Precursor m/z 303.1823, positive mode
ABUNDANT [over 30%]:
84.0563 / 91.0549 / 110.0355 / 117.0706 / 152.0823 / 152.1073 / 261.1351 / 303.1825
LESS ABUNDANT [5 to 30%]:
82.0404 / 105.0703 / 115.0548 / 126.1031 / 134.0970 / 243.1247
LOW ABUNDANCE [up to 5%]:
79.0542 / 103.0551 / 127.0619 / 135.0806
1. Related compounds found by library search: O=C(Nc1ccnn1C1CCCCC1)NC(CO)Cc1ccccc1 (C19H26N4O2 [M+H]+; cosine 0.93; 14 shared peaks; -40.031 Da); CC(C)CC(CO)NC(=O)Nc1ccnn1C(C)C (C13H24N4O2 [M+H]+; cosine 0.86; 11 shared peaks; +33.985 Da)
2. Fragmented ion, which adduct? [M+H]+
3. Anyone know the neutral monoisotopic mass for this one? 302.1743
4. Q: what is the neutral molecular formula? C16H22N4O2
5. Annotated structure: CC(C)n1nccc1NC(=O)NC(CO)Cc1ccccc1
6. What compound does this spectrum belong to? 1-[(2R)-1-hydroxy-3-phenylpropan-2-yl]-3-[1-(propan-2-yl)-1H-pyrazol-5-yl]urea
7. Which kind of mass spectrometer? Bruker timsTOF Pro 2
8. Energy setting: stepped 20/40/60 eV
9. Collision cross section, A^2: 171.6
